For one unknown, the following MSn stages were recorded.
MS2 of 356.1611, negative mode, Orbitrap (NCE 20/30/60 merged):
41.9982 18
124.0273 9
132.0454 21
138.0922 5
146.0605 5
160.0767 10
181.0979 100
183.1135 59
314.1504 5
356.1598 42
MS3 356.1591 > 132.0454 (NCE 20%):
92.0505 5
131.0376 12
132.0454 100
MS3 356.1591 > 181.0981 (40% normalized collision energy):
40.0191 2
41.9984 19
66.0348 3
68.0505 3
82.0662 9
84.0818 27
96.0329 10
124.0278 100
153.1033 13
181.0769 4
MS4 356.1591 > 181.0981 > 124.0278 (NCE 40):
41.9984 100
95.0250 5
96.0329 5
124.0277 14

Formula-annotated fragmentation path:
C19H22N3O4- -(C11H16N2O3)-> C8H6NO-
C19H22N3O4- -(C10H9NO2)-> C9H13N2O2- -(C4H9)-> C5H4N2O2-
Adduct	[M-H]-
Formula	C19H23N3O4
Smiles	CC(=O)N1c2ccccc2C2(O)CC3C(=O)NC(CC(C)C)C(=O)N3C12
Name	Protubonine A
